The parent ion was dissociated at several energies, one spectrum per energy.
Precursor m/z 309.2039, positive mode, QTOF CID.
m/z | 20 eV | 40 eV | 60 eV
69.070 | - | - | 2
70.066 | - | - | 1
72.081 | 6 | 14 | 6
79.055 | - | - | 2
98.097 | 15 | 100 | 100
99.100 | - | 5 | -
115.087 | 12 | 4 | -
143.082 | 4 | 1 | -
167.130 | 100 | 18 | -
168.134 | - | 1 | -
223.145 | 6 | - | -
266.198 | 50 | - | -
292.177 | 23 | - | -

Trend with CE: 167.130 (C8H15N4+) dominant early, 98.097 (C6H12N+) dominant late.
What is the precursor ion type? [M+H]+. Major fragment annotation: 292.177 C14H22N5O2+, 266.198 C13H24N5O+, 167.130 C8H15N4+, 115.087 C5H11N2O+, 98.097 C6H12N+, 72.081 C4H10N+. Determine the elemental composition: C14H24N6O2. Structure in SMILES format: CCCC(NC(N)=O)C(=O)N1CCC(Cn2cncn2)CC1.
